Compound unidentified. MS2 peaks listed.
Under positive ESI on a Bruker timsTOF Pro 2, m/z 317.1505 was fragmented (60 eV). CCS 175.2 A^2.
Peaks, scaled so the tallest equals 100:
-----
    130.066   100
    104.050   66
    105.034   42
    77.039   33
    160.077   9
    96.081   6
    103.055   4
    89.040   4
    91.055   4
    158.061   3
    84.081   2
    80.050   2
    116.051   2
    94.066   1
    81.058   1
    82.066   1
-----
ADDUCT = [M+H]+
NEUTRAL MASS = 316.1423
FORMULA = C17H20N2O4
RDBE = 9
GROUPS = amide, alcohol, benzene ring, piperidine
SMILES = Cc1nc(-c2ccccc2)oc1C(=O)N1CCCC(O)(CO)C1
NAME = 3-(hydroxymethyl)-1-(4-methyl-2-phenyl-1,3-oxazole-5-carbonyl)piperidin-3-ol
